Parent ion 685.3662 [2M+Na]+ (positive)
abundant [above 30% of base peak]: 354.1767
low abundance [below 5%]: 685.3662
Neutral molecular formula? C16H24F3N3O. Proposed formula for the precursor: C32H48F6N6NaO2+. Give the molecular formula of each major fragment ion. 354.1767 C16H24F3N3NaO+. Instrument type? Bruker timsTOF Pro 2. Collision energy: 20 eV. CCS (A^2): 258.0.
